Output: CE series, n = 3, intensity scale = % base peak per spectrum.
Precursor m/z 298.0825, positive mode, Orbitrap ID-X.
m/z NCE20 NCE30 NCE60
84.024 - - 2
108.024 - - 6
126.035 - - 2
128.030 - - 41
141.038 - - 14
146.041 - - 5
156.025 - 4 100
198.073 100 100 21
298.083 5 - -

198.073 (C10H10F2NO+) rules the low-energy spectrum, and 156.025 (C7H4F2NO+) rules the high-energy one.
{"adduct": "[M+H]+", "fragments": "198.073 C10H10F2NO+, 156.025 C7H4F2NO+, 141.038 C7H5F2N+, 128.030 C6H4F2N+", "formula": "C13H13F2N3OS", "smiles": "CCCNc1c(F)cc(C(=O)Nc2nccs2)cc1F", "name": "3,5-difluoro-4-(propylamino)-N-(1,3-thiazol-2-yl)benzamide"}
